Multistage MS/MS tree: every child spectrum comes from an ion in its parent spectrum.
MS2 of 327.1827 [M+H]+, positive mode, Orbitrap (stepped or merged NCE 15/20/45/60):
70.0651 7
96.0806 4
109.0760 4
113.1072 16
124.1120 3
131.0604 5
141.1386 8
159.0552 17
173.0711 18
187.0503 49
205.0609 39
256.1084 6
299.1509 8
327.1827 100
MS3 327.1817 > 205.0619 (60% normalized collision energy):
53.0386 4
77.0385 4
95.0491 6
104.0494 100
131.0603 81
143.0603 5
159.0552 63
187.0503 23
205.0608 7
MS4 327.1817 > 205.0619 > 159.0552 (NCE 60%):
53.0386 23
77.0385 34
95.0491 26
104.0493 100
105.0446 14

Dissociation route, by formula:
C18H23N4O2+ -(C5H16NO2)-> C13H7N3+
What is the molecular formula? C18H22N4O2
Give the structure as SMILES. Cc1ccc2c(=O)c(C(=O)N3CCC(N4CCCC4)C3)c[nH]c2n1
